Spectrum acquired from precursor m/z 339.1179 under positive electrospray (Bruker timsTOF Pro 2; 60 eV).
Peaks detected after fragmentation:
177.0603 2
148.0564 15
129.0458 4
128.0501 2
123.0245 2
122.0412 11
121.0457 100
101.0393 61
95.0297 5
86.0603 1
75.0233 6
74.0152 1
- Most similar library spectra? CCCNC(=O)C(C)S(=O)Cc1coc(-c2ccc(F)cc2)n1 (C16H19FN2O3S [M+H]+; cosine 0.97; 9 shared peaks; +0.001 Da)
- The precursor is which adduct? [M+H]+
- Formula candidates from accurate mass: C10H19ClN6O5 (+0.2 ppm), C16H19FN2O3S (+1.7 ppm), C13H24Cl2N4S (+2.2 ppm); 81 CHNOPSFCl formulas within 10 ppm
- Determine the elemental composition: C16H19FN2O3S
- Give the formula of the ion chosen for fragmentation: C16H20FN2O3S+
- Calc. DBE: 8
- Structure, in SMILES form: CCCNC(=O)C(C)S(=O)Cc1coc(-c2cccc(F)c2)n1
